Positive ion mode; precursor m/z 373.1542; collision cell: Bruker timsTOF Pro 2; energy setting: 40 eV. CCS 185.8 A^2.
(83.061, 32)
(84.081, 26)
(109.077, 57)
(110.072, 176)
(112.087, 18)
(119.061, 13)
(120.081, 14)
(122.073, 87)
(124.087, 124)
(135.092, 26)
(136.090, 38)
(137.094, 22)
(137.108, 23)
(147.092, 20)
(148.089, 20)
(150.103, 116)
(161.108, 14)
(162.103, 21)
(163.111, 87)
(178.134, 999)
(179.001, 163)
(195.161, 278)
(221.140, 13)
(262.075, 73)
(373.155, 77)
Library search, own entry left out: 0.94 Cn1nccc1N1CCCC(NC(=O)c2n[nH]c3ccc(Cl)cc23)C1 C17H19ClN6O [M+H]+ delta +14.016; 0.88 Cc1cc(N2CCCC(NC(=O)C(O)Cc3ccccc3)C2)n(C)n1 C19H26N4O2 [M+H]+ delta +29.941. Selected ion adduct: [M+H]+. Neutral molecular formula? C18H21ClN6O. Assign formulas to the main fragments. 262.075 C13H13ClN3O+, 195.161 C10H19N4+, 179.001 C8H4ClN2O+, 178.134 C10H16N3+, 150.103 C8H12N3+, 124.087 C6H10N3+, 110.072 C5H8N3+, 109.077 C6H9N2+. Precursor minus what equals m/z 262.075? C5H9N3. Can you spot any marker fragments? 84.081 = tetrahydropyridinium (piperidine type). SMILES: n1c(C)cc(N2CCCC(NC(=O)c3n[nH]c4ccc(Cl)cc34)C2)n1C.
